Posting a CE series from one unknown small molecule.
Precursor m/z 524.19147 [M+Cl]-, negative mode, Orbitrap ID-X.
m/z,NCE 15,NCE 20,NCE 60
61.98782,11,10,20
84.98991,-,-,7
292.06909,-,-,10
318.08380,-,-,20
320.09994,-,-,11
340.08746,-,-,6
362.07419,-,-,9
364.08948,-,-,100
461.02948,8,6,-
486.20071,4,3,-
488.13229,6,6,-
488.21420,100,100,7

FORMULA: C26H30F3N3O3
SMILES: CC1CC(n2c(Nc3ccc(OC(F)(F)F)cc3)nc3cc(CCC(=O)O)ccc32)CC(C)(C)C1
